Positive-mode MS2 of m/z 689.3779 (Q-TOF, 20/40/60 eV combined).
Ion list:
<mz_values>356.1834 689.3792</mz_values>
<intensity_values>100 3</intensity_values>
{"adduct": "[2M+Na]+", "formula": "C19H27NO4", "fragments": "356.1834 C19H27NNaO4+"}
